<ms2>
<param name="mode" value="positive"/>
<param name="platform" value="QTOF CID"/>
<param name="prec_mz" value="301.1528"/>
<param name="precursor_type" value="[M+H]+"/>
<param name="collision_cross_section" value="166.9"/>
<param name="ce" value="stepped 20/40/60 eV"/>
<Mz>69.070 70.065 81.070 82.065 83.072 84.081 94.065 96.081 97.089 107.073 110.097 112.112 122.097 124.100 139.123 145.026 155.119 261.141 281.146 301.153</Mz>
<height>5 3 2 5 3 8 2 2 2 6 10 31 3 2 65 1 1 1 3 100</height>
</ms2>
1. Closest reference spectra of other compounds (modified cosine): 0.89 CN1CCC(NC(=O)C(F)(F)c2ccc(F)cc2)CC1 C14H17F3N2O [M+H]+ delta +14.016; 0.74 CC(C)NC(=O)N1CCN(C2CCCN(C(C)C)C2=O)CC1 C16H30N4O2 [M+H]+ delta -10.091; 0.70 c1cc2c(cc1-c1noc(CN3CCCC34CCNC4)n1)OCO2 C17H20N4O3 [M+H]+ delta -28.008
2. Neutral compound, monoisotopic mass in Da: 300.1449
3. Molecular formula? C15H19F3N2O
4. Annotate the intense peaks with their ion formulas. 139.123 C8H15N2+; 112.112 C7H14N+; 110.097 C7H12N+; 107.073 C7H9N+; 84.081 C5H10N+; 83.072 C5H9N+; 82.065 C5H8N+; 69.070 C5H9+
5. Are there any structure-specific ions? 84.081 = tetrahydropyridinium (piperidine type)
6. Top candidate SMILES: CC1CN(C)CCC1NC(=O)C(F)(F)c1ccc(F)cc1
